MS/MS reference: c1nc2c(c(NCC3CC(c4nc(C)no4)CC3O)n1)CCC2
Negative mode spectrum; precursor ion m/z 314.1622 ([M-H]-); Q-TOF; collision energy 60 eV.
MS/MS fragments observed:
s, 30-100% at m/z 134.0727 [C7H8N3-],132.0571 [C7H6N3-].
m, 5-30% at m/z 107.0618 [C6H7N2-].
w, 0-5% at m/z 105.0461 [C6H5N2-],95.0253 [C4H3N2O-],90.0348 [C6H4N-].
